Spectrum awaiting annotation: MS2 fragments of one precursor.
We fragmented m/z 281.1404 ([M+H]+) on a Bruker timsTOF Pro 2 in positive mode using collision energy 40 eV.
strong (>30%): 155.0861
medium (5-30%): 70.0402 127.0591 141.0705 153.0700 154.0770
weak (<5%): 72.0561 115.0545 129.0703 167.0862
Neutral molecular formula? C16H16N4O
Best-matching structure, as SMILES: CC(NC(=O)Cn1cncn1)c1ccc2ccccc2c1
